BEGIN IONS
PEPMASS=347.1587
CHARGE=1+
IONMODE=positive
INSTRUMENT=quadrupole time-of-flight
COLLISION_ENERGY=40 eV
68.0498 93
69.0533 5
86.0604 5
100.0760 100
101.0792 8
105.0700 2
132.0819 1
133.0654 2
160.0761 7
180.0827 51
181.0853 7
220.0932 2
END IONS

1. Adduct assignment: [M+H]+
2. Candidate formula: C16H21F3N2O3
3. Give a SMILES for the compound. COC1CNC(C(=O)NC(C)COc2ccccc2C(F)(F)F)C1
